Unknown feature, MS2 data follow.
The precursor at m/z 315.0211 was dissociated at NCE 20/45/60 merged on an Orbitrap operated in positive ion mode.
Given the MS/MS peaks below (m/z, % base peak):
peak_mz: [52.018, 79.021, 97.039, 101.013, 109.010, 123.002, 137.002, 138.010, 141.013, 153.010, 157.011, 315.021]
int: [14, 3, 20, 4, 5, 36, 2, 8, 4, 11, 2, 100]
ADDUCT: [M+H]+
PRECURSOR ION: C13H8ClN6S+
FORMULA: C13H7ClN6S
GROUPS: benzene ring; aryl chloride
NAME: 3-(3-chlorophenyl)-6-(2-pyrazinyl)[1,2,4]triazolo[3,4-b][1,3,4]thiadiazole
SMILES: Clc1cccc(-c2nnc3sc(-c4cnccn4)nn23)c1
